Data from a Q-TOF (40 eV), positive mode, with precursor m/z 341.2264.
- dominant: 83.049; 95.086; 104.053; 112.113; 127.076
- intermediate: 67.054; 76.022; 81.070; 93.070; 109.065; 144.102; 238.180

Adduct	[M+H]+
Precursor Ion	C18H33N2O2S+
Formula	C18H32N2O2S
Groups	amide; tertiary amine; thioether
Smiles	C1CCCC(CNC(=O)CCC2CCOC2)(N2CCSCC2)C1
